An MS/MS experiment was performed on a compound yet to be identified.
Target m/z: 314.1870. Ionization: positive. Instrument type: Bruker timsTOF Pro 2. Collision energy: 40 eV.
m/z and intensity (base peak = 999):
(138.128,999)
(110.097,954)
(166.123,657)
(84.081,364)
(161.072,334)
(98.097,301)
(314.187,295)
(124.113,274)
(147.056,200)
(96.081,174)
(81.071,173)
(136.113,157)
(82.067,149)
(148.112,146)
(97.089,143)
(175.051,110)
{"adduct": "[M+H]+", "neutral_mass": "313.1790", "precursor_ion": "C18H24N3O2+", "diagnostic_ions": "84.081 = tetrahydropyridinium (piperidine type)", "formula": "C18H23N3O2", "groups": "methoxy, tertiary amine, benzene ring, piperidine, pyrrolidine", "smiles": "COc1ccc(-c2noc(C3CCC4CC(C)CN4C3)n2)cc1"}
